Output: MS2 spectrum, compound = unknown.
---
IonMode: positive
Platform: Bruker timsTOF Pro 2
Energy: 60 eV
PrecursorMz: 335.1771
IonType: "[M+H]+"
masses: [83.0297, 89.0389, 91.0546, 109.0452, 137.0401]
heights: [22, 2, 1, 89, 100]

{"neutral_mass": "334.1693", "fragments": "137.0401 C8H6FO+, 109.0452 C7H6F+", "formula": "C18H23FN2O3", "rdbe": "8", "smiles": "Cc1cccc(C(=O)N2CCC(C3OCCC3C(N)=O)CC2)c1F"}
